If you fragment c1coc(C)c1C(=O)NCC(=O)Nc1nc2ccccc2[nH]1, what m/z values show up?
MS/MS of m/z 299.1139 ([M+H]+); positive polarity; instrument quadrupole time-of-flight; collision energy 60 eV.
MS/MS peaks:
>30%: 109.029 134.072. 5-30%: 92.050 146.072 93.057 107.061. <5%: 118.053 119.061.
